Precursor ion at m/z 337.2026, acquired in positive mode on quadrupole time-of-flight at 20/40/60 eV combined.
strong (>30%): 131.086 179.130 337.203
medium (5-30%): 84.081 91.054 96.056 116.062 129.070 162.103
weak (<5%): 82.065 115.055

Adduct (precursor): [M+H]+. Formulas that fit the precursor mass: C20H24N4O (+0.9 ppm), C12H28N6O3S (+2.9 ppm), C19H28O5 (+4.9 ppm); 27 CHNOPSFCl formulas within 10 ppm. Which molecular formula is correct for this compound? C20H24N4O. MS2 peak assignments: 179.130 C9H15N4+, 131.086 C10H11+, 91.054 C7H7+. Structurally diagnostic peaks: 91.054 = benzyl/tropylium; 84.081 = tetrahydropyridinium (piperidine type). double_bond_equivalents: 11. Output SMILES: O=C(C1CCCc2ccccc21)N1CCC(Nc2cccnn2)CC1.
